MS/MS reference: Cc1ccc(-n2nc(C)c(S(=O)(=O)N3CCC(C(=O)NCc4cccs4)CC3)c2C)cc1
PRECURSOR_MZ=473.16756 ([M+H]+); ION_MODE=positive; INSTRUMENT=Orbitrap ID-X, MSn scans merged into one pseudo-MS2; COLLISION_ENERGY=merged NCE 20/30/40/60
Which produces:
m/z,Int.
44.97936,200
53.03854,399
91.05406,144
97.01046,999
120.08050,70
130.06498,91
132.08050,188
185.10724,70
187.12289,288
249.06931,141
283.12697,76
473.16928,119
